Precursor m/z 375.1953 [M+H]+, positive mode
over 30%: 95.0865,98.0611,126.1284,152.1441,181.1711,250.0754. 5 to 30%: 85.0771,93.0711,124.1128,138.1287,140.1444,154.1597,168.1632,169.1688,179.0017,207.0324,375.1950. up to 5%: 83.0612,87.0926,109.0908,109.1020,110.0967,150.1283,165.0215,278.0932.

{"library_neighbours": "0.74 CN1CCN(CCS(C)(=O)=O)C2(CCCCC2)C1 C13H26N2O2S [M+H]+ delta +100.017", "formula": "C20H27ClN4O", "fragments": "250.0754 C12H13ClN3O+; 207.0324 C10H8ClN2O+; 181.1711 C11H21N2+; 152.1441 C10H18N+; 126.1284 C8H16N+; 124.1128 C8H14N+; 98.0611 C5H8NO+; 95.0865 C7H11+", "rdbe": "9", "smiles": "N#Cc1ccc(NC(=O)CCN2CCN(C)CC23CCCCC3)cc1Cl", "name": "N-(3-chloro-4-cyanophenyl)-3-{4-methyl-1,4-diazaspiro[5.5]undecan-1-yl}propanamide", "instrument": "Bruker timsTOF Pro 2", "collision_energy": "40 eV", "ccs": "199.8"}
